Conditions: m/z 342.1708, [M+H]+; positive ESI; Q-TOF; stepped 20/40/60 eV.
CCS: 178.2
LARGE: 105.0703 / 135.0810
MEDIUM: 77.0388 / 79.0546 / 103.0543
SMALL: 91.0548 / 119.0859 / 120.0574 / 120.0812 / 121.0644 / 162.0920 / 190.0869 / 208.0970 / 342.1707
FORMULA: C20H23NO4
SMILES: COc1ccccc1C(C)NC(=O)CC(C)(C(=O)O)c1ccccc1
